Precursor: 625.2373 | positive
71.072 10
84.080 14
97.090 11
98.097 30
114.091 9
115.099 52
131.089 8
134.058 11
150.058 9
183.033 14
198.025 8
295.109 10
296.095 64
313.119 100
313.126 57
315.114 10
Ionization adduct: [2M+H]+. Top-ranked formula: C14H20N2O4S. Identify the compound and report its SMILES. Cc1ccc(S(=O)(=O)N2CC(C)OC(C)C2)cc1C(N)=O. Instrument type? Bruker timsTOF Pro 2. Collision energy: stepped 20/40/60 eV. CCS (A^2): 246.4.
